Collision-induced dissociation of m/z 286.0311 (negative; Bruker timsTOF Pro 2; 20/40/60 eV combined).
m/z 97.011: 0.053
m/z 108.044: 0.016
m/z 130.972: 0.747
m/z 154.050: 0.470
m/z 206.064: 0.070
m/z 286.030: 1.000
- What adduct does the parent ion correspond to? [M-H]-
- Formulas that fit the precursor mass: C12H14ClNO3S (+0.3 ppm), C10H7F6NO2 (+1.0 ppm), C8H13ClF2N3O2P (-6.3 ppm), C7H8F3N3O6 (+6.5 ppm), C8H10ClN7OS (+9.6 ppm); 48 CHNOPSFCl formulas within 10 ppm
- Molecular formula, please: C12H14ClNO3S
- Major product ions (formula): 206.064 C11H12NOS-; 154.050 C7H8NO3-; 130.972 C5H4ClS-; 97.011 C5H5S-
- Structure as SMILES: C1CCC(C(=O)O)N(C(=O)c2scc(C)c2Cl)C1
